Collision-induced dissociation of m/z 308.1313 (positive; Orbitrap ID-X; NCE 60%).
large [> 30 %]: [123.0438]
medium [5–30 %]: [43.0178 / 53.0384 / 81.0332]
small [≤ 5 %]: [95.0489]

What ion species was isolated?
[M+H]+
Determine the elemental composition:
C16H21NO3S
Compound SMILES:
Cc1cc(C(=O)NCCC(CCO)c2cccs2)c(C)o1
